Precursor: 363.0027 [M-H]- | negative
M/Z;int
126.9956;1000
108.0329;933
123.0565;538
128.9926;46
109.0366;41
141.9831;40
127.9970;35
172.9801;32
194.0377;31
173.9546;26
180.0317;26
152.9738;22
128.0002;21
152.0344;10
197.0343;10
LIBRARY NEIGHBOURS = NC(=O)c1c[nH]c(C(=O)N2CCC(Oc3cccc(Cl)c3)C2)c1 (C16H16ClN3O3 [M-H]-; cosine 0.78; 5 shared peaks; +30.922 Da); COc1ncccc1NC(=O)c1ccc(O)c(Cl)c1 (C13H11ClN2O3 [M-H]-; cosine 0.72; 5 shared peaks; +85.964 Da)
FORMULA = C13H11ClF2N2O4S
FRAGMENTS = 126.9956 C6H4ClO-, 123.0565 C6H7N2O-, 108.0329 C5H4N2O-
RDBE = 8
NAME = 3-chloro-4-(difluoromethoxy)-N-(1-methyl-2-oxo-1,2-dihydropyridin-3-yl)benzene-1-sulfonamide
SMILES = Cn1cccc(NS(=O)(=O)c2ccc(OC(F)F)c(Cl)c2)c1=O
INSTRUMENT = Bruker timsTOF Pro 2
COLLISION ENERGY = 60 eV
CCS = 175.6
